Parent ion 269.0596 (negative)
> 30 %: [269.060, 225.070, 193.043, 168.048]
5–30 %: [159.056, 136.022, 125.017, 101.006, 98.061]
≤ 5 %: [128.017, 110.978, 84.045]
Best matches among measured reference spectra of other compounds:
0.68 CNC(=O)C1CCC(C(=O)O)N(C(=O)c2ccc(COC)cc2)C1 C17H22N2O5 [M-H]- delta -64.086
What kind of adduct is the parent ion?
[M-H]-
So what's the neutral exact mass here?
270.0674
Give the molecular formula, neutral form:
C11H14N2O4S
Best-matching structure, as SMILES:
C(=O)(O)C1(C(=O)N(C)Cc2csnc2OC)CC1
Which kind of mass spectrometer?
Orbitrap ID-X
Which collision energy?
NCE 15%
